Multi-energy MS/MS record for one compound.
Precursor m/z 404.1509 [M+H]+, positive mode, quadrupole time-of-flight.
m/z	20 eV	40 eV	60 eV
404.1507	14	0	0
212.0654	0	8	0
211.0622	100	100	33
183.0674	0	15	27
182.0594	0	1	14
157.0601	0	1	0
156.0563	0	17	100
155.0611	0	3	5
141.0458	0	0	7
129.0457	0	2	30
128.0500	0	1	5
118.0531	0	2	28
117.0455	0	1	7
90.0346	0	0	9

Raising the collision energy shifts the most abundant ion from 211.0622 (C11H7N4O+) to 156.0563 (C9H6N3+).
Q: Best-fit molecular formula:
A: C17H21N7O3S
Q: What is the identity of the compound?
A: 4-[4-(5-amino-4-cyano-1H-pyrazol-1-yl)benzoyl]-N,N-dimethylpiperazine-1-sulfonamide
Q: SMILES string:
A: CN(C)S(=O)(=O)N1CCN(C(=O)c2ccc(-n3ncc(C#N)c3N)cc2)CC1
